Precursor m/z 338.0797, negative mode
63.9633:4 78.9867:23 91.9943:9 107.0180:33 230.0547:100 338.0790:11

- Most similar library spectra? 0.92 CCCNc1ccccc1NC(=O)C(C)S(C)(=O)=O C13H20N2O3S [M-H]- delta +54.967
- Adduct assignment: [M-H]-
- Which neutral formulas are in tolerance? C20H12F3NO (-0.4 ppm), C12H16F3N3O3S (+1.6 ppm), C17H19ClFNOS (+2.9 ppm), C9H15ClFN7O4 (+3.4 ppm); 86 CHNOPSFCl formulas within 10 ppm
- Anyone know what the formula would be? C12H16F3N3O3S
- Annotate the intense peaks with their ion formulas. 230.0547 C9H7F3N3O-, 107.0180 C3H7O2S-, 78.9867 CH3O2S-, 63.9633 O2S-
- Calculate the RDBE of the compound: 5
- What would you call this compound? 2-methanesulfonyl-N-(2-{[5-(trifluoromethyl)pyridin-2-yl]amino}ethyl)propanamide
- Please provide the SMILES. CC(C(=O)NCCNc1ccc(C(F)(F)F)cn1)S(C)(=O)=O
- MS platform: Bruker timsTOF Pro 2
- Collision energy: 20/40/60 eV combined
- CCS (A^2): 172.9
